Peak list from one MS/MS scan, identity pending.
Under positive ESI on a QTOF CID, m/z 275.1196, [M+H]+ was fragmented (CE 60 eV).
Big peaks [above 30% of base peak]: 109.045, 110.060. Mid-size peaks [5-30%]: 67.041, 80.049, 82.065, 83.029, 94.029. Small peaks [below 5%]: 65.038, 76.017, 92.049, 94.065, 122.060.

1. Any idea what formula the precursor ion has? C15H16FN2O2+
2. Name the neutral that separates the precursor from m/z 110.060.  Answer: C9H8FNO
3. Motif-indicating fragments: 109.045 = fluorobenzyl
4. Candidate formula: C15H15FN2O2
5. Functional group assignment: amide; benzene ring; pyridine; aryl fluoride
6. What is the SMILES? Cc1ccc(OCC(=O)NCc2ccc(F)cc2)cn1
